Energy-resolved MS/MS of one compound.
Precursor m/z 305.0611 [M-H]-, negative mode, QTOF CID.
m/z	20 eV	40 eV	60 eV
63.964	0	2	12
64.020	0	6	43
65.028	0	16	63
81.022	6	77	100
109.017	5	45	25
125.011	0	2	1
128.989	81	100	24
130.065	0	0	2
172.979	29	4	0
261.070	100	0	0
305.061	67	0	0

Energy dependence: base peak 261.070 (C13H13N2O2S-) at low CE -> 81.022 (C4H3NO-) at high CE.
{"fragments": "261.070 C13H13N2O2S-, 172.979 C5H3NO4S-, 128.989 C4H3NO2S-, 109.017 C5H3NO2-, 81.022 C4H3NO-, 65.028 C4H3N-, 64.020 C4H2N-, 63.964 O2S-", "formula": "C14H14N2O4S", "smiles": "Cc1cccc2c1CCN2S(=O)(=O)c1c[nH]c(C(=O)O)c1"}
